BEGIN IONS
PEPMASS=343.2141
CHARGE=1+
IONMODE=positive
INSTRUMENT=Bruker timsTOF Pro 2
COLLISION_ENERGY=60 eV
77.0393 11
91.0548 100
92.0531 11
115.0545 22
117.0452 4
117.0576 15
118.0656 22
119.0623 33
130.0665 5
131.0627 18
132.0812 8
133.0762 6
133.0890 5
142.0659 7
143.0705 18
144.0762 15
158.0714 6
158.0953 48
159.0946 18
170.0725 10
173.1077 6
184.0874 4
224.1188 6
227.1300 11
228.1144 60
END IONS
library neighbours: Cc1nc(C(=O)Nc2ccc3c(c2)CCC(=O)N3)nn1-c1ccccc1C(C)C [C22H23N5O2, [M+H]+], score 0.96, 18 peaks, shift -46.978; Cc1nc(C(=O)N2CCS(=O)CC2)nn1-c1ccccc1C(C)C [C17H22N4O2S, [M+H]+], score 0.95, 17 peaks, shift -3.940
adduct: [M+H]+
formula: C19H26N4O2
fragments: 228.1144 C13H14N3O+; 227.1300 C13H15N4+; 91.0548 C7H7+
smiles: Cc1nc(C(=O)N2CCOC(C)(C)C2)nn1-c1ccccc1C(C)C
